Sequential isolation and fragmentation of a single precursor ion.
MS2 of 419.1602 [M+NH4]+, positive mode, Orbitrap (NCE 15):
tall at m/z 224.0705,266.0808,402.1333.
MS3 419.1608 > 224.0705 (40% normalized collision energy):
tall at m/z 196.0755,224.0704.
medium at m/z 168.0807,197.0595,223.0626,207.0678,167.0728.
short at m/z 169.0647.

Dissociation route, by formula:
C24H23N2O5+ -(C10H13NO3)-> C14H10NO2+
{"formula": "C24H19NO5", "class": "Benzenoids > Phenol esters", "name": "Oxyphenisatin acetate", "smiles": "CC(=O)Oc1ccc(C2(c3ccc(OC(C)=O)cc3)C(=O)Nc3ccccc32)cc1"}
